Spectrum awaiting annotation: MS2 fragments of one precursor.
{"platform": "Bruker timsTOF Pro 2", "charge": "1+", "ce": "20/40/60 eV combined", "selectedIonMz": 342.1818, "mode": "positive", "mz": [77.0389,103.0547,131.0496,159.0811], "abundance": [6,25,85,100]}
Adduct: [M+H]+
Formula: C19H23N3O3
Smiles: Cc1noc(C2C(C)OCCN2C(=O)c2ccc(C3CCC3)cc2)n1
Name: (2R,3S)-4-(4-cyclobutylbenzoyl)-2-methyl-3-(3-methyl-1,2,4-oxadiazol-5-yl)morpholine
